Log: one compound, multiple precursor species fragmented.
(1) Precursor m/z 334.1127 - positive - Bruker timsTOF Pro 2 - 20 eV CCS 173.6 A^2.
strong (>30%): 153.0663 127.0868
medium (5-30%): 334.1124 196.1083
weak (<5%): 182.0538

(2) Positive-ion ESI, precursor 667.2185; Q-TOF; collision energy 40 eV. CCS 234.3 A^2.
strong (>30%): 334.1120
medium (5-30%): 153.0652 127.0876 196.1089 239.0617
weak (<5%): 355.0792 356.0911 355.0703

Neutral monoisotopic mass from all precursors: 333.1054 from 334.1127 as [M+H]+; 333.1056 from 667.2185 as [2M+H]+.
Proposed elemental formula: C12H14F3N5O3
Which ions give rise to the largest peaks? from the [2M+H]+ precursor, 334.1120 C12H15F3N5O3+, 153.0652 C7H9N2O2+, 127.0876 C6H11N2O+
In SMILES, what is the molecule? CC(C)c1cc(NC(=O)NC(C)c2nc(C(F)(F)F)no2)no1
